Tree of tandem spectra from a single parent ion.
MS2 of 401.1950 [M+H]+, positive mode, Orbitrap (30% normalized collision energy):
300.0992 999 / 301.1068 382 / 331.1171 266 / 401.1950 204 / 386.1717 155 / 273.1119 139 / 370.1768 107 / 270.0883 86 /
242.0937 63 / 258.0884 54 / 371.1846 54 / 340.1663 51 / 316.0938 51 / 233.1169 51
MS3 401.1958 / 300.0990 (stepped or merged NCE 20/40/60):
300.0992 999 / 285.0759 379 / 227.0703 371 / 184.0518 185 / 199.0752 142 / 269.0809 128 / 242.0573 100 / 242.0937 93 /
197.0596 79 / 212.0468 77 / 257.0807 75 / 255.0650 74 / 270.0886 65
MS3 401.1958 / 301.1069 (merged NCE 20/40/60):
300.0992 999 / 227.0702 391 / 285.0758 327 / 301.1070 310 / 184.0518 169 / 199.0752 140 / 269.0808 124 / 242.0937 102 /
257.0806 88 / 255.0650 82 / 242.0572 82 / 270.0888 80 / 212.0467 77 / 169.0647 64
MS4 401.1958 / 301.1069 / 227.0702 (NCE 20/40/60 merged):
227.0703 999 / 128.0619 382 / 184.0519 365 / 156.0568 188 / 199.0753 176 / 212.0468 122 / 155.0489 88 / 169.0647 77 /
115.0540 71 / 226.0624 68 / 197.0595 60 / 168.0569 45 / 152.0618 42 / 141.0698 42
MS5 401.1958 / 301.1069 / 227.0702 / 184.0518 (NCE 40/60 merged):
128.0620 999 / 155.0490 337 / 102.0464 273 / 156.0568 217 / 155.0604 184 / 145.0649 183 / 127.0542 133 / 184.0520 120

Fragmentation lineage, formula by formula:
C23H29O6+, minus C6H13O gives C17H16O5+
C23H29O6+, minus C6H12O gives C17H17O5+
1. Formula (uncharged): C23H28O6
2. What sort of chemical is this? Phenylpropanoids and polyketides > Tannins > Hydrolyzable tannins
3. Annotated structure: COc1cc2c(c(OC)c1OC)-c1c(cc3c(c1OC)OCO3)CC(C)C(C)C2
